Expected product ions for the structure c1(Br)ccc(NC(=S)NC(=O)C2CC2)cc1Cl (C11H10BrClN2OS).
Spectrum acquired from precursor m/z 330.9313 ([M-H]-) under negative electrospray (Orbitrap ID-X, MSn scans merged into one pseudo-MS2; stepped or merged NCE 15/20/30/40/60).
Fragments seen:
41.9980:10 = CNO-
57.9753:19 = CNS-
78.9188:87 = Br-
84.0449:40 = C4H6NO-
203.9219:32 = C6H4BrClN-
228.9172:25
245.8781:10 = C7H2BrClNS-
271.9479:100
330.9303:19 = C11H9BrClN2OS-
